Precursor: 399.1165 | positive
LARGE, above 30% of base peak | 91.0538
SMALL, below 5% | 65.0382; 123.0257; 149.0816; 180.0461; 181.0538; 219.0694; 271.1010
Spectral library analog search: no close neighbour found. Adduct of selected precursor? [M+H]+. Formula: C17H18N8S2. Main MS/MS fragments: 181.0538 C7H9N4S+; 149.0816 C7H9N4+; 91.0538 C7H7+. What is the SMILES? Cc1cc(C)n2nc(SCc3nnc(SCc4ccccc4)n3N)nc2n1. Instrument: Orbitrap ID-X. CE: NCE 45%.
